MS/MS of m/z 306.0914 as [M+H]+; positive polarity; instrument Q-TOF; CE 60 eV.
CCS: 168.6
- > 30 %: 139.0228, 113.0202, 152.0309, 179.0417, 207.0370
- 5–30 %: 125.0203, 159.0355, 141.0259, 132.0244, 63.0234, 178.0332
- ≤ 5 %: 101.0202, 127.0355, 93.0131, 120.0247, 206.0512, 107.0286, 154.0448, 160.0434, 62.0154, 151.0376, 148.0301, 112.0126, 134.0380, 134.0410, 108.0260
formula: C12H9F2N7O
smiles: O=C(NCc1nnn[nH]1)c1ccn(-c2c(F)cccc2F)n1
